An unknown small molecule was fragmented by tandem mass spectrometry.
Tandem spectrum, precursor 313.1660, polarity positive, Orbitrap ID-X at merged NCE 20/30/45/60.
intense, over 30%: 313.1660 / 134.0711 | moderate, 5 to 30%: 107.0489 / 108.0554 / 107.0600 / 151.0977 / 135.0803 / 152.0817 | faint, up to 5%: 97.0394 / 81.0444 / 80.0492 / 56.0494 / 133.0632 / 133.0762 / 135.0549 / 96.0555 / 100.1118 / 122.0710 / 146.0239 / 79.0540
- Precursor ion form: [M+H]+
- Candidate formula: C17H20N4O2
- What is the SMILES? CCOc1ccc(CC(=O)NC2CN(c3cnccn3)C2)cc1
- Structure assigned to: 2-(4-ethoxyphenyl)-N-[1-(pyrazin-2-yl)azetidin-3-yl]acetamide
